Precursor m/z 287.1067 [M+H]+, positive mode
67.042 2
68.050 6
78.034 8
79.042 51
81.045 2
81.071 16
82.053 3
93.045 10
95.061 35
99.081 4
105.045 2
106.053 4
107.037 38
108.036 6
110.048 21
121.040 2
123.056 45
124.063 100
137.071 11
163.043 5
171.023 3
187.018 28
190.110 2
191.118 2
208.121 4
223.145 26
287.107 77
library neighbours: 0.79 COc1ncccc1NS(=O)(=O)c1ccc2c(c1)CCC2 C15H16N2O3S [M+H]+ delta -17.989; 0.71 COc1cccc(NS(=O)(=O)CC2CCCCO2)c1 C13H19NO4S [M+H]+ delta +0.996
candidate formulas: C12H18N2O4S (+2.4 ppm), C15H15ClN4 (+3.1 ppm), C7H19ClN6O2S (+5.4 ppm); 40 CHNOPSFCl formulas within 10 ppm
formula: C12H18N2O4S
smiles: COc1ncccc1NS(=O)(=O)CC1CCCCO1
instrument: Bruker timsTOF Pro 2
collision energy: 20/40/60 eV combined
ccs: 164.0
